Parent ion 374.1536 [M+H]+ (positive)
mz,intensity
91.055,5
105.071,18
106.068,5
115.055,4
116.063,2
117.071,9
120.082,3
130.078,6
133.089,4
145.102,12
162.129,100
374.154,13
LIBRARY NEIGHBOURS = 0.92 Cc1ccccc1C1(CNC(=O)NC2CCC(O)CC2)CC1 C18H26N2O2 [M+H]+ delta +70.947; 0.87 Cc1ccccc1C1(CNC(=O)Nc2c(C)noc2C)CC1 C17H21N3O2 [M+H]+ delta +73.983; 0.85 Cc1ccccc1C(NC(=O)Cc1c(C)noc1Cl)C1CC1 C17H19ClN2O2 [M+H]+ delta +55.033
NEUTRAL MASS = 373.1460
CANDIDATE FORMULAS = C19H23N3O3S (+0.8 ppm), C10H28N7O2PS2 (-5.4 ppm), C14H27ClF2N3O2P (-9.2 ppm), C13H21FN7O3P (+9.6 ppm); 86 CHNOPSFCl formulas within 10 ppm
FORMULA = C19H23N3O3S
SMILES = Cc1ccccc1C1(CNC(=O)NCc2ccc(S(N)(=O)=O)cc2)CC1
INSTRUMENT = Bruker timsTOF Pro 2
COLLISION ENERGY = stepped 20/40/60 eV
CCS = 185.7
